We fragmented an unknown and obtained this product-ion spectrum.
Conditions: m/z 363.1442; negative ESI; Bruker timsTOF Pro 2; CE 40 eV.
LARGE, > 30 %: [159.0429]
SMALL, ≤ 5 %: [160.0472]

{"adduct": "[M-H]-", "formula": "C18H19F3N4O", "groups": "amide; benzene ring; piperidine; pyrimidine; trifluoromethyl", "smiles": "O=C(Cc1ccc(C(F)(F)F)cc1)NC1CCN(c2ncccn2)CC1"}
